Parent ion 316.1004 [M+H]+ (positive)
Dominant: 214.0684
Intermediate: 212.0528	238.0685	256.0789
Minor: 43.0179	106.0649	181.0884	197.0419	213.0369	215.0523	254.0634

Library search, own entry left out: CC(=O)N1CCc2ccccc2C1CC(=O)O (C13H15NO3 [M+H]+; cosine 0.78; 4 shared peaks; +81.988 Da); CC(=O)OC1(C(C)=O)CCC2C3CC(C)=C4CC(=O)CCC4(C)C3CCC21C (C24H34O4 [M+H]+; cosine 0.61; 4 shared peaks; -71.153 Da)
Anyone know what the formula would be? C17H17NO3S
Which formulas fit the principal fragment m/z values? 256.0789 C15H14NOS+; 238.0685 C15H12NS+; 214.0684 C13H12NS+; 212.0528 C13H10NS+; 197.0419 C13H9S+
SMILES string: CC(=O)Nc1ccc(Sc2ccccc2COC(C)=O)cc1
Instrument: Orbitrap ID-X
CE: 30% (normalized)
